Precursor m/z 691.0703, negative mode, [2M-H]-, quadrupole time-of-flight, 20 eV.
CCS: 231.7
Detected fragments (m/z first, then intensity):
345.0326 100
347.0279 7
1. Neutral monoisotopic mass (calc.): 346.0390
2. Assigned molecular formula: C13H15ClN2O5S
